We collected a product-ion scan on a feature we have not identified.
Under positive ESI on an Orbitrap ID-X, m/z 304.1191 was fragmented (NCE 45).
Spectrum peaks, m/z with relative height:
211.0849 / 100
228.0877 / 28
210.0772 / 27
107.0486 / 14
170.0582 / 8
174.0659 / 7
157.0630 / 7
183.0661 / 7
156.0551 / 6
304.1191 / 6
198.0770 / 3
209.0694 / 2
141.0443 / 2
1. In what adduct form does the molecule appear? [M+H]+
2. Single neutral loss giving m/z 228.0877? C6H4
3. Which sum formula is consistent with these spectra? C17H13N5O
4. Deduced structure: c1ccc(OCc2nc3nccc(-c4cccnc4)n3n2)cc1
